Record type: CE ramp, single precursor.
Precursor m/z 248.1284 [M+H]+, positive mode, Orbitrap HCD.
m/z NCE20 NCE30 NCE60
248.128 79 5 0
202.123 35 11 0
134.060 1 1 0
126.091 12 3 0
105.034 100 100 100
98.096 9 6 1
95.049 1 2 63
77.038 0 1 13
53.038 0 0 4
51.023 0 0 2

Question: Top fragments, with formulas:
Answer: 202.123 C13H16NO+, 126.091 C7H12NO+, 105.034 C7H5O+, 95.049 C6H7O+, 77.038 C6H5+
Question: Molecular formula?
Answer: C14H17NO3
Question: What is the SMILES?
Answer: CC1(C(=O)O)CCN(C(=O)c2ccccc2)CC1
Question: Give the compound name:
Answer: 1-benzoyl-4-methylpiperidine-4-carboxylic acid
